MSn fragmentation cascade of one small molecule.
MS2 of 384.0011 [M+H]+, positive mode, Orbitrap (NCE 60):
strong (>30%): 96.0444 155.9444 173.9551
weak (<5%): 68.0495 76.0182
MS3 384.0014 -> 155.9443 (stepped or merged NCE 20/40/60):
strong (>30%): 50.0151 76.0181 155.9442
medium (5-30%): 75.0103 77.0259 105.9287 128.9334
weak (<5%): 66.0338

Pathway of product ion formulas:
C14H15BrN3O3S+ -(C9H12N2O3S)-> C5H3BrN+
{"formula": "C14H14BrN3O3S", "smiles": "O=S(=O)(c1cncc(Br)c1)N1CCC(Oc2ccncc2)C1", "name": "3-bromo-5-{[3-(pyridin-4-yloxy)pyrrolidin-1-yl]sulfonyl}pyridine"}
